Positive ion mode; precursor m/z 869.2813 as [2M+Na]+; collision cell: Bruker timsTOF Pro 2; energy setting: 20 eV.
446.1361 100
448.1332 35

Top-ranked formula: C22H22ClN5O2.
